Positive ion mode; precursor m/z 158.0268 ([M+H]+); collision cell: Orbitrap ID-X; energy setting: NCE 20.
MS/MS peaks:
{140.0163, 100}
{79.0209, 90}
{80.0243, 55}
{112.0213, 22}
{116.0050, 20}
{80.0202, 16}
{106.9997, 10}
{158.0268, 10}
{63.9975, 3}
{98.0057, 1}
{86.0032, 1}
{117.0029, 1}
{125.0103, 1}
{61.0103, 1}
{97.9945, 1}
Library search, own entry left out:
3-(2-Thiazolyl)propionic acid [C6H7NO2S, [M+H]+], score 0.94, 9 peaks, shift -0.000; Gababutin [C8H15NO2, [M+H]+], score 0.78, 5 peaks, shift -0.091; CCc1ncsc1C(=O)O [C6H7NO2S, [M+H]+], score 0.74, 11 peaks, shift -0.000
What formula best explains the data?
C6H7NO2S
Name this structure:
3-(1,3-thiazol-4-yl)propanoic acid
SMILES:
O=C(O)CCc1cscn1
